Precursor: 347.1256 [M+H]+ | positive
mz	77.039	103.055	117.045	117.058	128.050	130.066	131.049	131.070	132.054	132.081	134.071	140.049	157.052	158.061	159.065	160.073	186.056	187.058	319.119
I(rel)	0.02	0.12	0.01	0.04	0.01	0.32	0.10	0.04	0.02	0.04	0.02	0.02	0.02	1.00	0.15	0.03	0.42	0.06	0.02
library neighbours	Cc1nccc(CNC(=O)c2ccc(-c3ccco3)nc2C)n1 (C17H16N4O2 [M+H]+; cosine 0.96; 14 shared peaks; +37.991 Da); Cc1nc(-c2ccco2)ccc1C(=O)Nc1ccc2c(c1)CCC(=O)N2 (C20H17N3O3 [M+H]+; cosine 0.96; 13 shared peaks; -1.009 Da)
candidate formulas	C18H14N6O2 (+1.4 ppm), C15H15FN6O3 (-1.9 ppm), C10H18F4N6OS (-4.5 ppm), C9H21Cl2FN8O (-4.7 ppm), C13H27ClO6S (-9.7 ppm); 89 CHNOPSFCl formulas within 10 ppm
formula	C18H14N6O2
precursor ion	C18H15N6O2+
groups	amide, benzene ring, pyridine, furan
smiles	Cc1nc(-c2ccco2)ccc1C(=O)Nc1cccc(-n2cnnn2)c1
name	6-(furan-2-yl)-2-methyl-N-[3-(1H-1,2,3,4-tetrazol-1-yl)phenyl]pyridine-3-carboxamide
instrument	Bruker timsTOF Pro 2
collision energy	40 eV
ccs	176.4
